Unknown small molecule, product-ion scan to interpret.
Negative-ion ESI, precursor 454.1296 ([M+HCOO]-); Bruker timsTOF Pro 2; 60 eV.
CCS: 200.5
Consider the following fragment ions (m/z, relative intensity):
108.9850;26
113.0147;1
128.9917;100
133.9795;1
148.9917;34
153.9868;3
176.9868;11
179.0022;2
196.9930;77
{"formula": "C18H21ClFN5O3", "rdbe": "10", "smiles": "O=C(CNC(=O)NCC1CCCC1)NCc1noc(-c2ccc(Cl)cc2F)n1"}
